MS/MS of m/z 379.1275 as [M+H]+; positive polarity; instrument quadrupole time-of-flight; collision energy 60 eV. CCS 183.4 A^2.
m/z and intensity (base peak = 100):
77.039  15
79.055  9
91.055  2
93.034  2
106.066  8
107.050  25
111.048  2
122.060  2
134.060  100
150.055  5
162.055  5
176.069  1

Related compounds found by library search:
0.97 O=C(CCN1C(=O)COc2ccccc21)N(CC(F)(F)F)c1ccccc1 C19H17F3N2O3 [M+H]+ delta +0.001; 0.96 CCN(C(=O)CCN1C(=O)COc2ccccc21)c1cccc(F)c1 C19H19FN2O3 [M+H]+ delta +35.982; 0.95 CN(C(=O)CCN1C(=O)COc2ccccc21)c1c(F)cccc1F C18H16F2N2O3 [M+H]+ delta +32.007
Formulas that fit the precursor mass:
C14H28Cl2O7 (-2.6 ppm), C19H17F3N2O3 (+2.9 ppm), C18H28Cl2O2S (+4.0 ppm), C14H23F5N2S2 (-5.4 ppm); 137 CHNOPSFCl formulas within 10 ppm
What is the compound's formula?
C19H17F3N2O3
MS2 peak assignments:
134.060 C8H8NO+; 107.050 C7H7O+; 77.039 C6H5+
Which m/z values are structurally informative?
77.039 = phenyl
Degree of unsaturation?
11
What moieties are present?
amide, lactam, benzene ring, aryl fluoride
Structural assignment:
O=C(CCN1C(=O)COc2ccccc21)N(CC(F)F)c1ccc(F)cc1
What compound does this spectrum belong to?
N-(2,2-difluoroethyl)-N-(4-fluorophenyl)-3-(3-oxo-3,4-dihydro-2H-1,4-benzoxazin-4-yl)propanamide
